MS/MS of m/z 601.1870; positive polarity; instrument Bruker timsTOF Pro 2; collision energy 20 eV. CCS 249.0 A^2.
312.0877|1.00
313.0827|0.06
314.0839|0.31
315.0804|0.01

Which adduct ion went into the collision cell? [2M+Na]+. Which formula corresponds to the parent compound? C15H16ClN3O.
